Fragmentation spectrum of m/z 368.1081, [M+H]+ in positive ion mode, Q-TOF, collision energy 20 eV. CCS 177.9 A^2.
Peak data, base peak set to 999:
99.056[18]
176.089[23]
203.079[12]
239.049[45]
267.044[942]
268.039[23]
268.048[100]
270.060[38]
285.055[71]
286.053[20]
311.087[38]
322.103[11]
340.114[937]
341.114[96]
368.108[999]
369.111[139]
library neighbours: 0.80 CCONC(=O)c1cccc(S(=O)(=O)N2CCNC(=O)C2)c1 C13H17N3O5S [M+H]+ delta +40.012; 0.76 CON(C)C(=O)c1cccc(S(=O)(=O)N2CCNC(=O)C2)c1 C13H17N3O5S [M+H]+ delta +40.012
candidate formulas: C16H18FN3O4S (+1.7 ppm), C19H14F5NO (+3.5 ppm), C11H19ClFN7O2S (+4.0 ppm); 115 CHNOPSFCl formulas within 10 ppm
formula: C16H18FN3O4S
fragments: 340.114 C15H19FN3O3S+; 311.087 C14H16FN2O3S+; 270.060 C12H13FNO3S+
rdbe: 9
smiles: O=C1CN(S(=O)(=O)c2ccc(C(=O)N3CCC=C(F)C3)cc2)CCN1
